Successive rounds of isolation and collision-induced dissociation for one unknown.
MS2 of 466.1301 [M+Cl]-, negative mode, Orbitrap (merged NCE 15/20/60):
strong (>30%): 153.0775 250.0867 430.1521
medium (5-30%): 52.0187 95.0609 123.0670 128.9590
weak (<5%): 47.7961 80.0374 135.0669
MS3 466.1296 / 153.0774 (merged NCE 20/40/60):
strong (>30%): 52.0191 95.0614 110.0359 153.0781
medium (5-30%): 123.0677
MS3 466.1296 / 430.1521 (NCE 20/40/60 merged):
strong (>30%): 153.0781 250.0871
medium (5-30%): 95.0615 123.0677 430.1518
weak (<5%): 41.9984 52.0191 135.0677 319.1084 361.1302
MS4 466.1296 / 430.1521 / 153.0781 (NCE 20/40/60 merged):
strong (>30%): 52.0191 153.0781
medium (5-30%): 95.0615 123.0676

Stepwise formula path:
C23H21ClN5O4-, minus C17H12ClNO3 gives C6H9N4O-
C23H21ClN5O4-, minus ClH gives C23H20N5O4-, minus C17H11NO3 gives C6H9N4O-
Formula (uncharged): C23H21N5O4. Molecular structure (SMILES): COC(=O)c1cccc(C#Cc2cccc(NC(=O)N3CCn4nnc(CO)c4C3)c2)c1.
